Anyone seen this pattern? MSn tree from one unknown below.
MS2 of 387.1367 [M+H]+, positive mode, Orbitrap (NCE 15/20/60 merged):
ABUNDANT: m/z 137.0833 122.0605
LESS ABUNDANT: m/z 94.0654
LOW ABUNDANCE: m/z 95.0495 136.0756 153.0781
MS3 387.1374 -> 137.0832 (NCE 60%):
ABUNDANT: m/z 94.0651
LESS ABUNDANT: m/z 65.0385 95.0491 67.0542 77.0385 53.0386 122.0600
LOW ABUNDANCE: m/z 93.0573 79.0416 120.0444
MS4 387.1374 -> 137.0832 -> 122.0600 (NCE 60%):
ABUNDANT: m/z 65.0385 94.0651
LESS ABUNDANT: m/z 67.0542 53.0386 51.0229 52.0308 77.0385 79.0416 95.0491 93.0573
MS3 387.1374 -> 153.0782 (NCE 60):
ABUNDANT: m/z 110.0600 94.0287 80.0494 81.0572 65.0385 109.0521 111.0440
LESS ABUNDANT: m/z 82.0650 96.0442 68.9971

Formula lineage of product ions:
C20H23N2O4S+ -(C12H12NO3S)-> C8H11NO+ -(CH3)-> C7H8NO+
{"formula": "C20H22N2O4S", "smiles": "COc1ccccc1N(C)S(=O)(=O)c1ccc2c(c1)N(C(=O)C1CC1)CC2"}
